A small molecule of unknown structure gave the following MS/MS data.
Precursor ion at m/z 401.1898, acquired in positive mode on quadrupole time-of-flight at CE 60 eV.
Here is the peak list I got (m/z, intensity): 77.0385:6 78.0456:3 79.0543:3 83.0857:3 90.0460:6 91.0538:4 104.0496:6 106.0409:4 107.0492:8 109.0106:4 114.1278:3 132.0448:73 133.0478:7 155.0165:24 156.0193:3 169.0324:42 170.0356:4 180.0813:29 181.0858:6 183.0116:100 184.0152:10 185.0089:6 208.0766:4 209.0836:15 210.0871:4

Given [M+H]+, one obtains M = 401.1898 - 1.0073 = 400.1825 Da.
There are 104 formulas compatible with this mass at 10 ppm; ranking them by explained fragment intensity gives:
C22H28N2O3S +1.1 ppm, 95%
C20H22F2N6O +0.5 ppm, 90%
C22H26ClFN4 -1.2 ppm, 90%
C19H29FN2O4S -1.7 ppm, 88%
C17H29ClN6OS +3.3 ppm, 87%
Peak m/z 109.0106 is consistent with C6H5S+, a subformula of C22H28N2O3S but not of C20H22F2N6O.
Most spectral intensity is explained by C22H28N2O3S; it sits at +1.1 ppm with RDBE 10.
Main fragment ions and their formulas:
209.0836 C14H11NO+, loss of C8H18NO2S
183.0116 C8H7O3S+, loss of C14H22N2
180.0813 C13H10N+, loss of C9H19NO3S
155.0165 C7H7O2S+, loss of C15H22N2O
132.0448 C8H6NO+, loss of C14H23NO2S
107.0492 C7H7O+, loss of C15H22N2O2S
77.0385 C6H5+, loss of C16H24N2O3S; phenyl
Structural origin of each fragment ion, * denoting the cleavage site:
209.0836 *Cc1ccccc1NC(=O)c1cccc(*)c1
183.0116 *C(=O)c1cccc(S(C)(=O)=O)c1
155.0165 *c1cccc(S(C)(=O)=O)c1
132.0448 *Cc1ccccc1NC(*)=O
Taken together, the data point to c1ccc(CN(C)C2CCCCC2)c(NC(=O)c2cccc(S(C)(=O)=O)c2)c1 (C22H28N2O3S).
